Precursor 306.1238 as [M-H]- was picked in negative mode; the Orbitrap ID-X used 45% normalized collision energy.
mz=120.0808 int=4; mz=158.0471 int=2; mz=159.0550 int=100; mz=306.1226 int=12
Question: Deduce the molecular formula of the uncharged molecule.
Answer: C18H17N3O2
Question: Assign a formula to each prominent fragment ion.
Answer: 159.0550 C9H7N2O-; 120.0808 C8H10N-
Question: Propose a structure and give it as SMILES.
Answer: Cc1ccc2c(=O)c(C(=O)Nc3ccc(C)c(C)c3)c[nH]c2n1
